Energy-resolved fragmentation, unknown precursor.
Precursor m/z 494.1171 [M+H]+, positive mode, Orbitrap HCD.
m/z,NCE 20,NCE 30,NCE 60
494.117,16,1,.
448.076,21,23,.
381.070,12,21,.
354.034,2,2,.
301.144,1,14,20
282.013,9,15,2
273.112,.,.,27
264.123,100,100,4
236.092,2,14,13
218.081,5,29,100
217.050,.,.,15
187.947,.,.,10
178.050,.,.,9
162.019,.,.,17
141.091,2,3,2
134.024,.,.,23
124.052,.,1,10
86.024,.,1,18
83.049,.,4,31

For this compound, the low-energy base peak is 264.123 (C14H18NO4+) and the high-energy base peak is 218.081 (C12H12NO3+).
Q: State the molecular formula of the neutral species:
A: C23H28BrNO6
Q: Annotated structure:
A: CCOC(=O)C1=C(N)OC2=C(C(=O)CC(C)(C)C2)C1c1cc(Br)c(OC)c(OCC)c1
